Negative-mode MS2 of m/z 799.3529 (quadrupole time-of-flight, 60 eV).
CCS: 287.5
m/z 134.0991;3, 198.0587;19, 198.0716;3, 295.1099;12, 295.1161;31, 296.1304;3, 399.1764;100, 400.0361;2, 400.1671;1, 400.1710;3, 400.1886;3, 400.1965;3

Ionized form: [2M-H]-. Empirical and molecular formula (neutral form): C22H28N2O3S. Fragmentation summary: 198.0587 C9H12NO2S-. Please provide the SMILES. CC(C)c1ccc(S(=O)(=O)NCC2CC(=O)N(CCc3ccccc3)C2)cc1.
